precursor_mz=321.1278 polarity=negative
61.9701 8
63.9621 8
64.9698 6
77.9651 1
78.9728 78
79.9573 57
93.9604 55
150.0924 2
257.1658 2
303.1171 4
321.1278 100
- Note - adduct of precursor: [M-H]-
- Formulas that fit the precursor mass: C16H22N2O3S (-0.1 ppm), C14H24F2N2S2 (+0.6 ppm), C10H23N6O2PS (+3.1 ppm), C13H23FN2O4S (-3.7 ppm), C11H17F3N6O2 (-4.4 ppm); 21 CHNOPSFCl formulas within 5 ppm
- Give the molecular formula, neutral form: C16H22N2O3S
- Fragment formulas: 79.9573 O3S-, 78.9728 HNO2S-, 64.9698 HO2S-, 63.9621 O2S-, 61.9701 NOS-
- Assign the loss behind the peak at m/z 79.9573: C16H21N2
- SMILES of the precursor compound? NS(=O)(=O)Cc1cccc(C(=O)NC2CC23CCCCC3)c1
- MS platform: Orbitrap ID-X, MSn scans merged into one pseudo-MS2
- Energy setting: NCE 20/30/40/45/60 merged
